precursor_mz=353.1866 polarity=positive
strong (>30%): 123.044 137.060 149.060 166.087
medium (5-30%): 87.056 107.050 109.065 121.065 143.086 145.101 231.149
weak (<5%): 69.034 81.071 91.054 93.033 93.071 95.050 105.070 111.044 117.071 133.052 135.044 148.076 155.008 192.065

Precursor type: [M+H]+. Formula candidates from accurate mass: C21H24N2O3 (+1.8 ppm), C15H25N6O2P (+4.7 ppm), C13H29ClN6OS (-5.4 ppm); 50 CHNOPSFCl formulas within 10 ppm. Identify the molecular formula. C21H24N2O3. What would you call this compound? 8-hydroxy-N-[(2-methyl-2,3-dihydro-1H-inden-2-yl)methyl]-2,3,4,5-tetrahydro-1,4-benzoxazepine-4-carboxamide. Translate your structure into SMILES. CC1(CNC(=O)N2CCOc3cc(O)ccc3C2)Cc2ccccc2C1. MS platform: Bruker timsTOF Pro 2. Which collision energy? 40 eV. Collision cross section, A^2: 181.6.
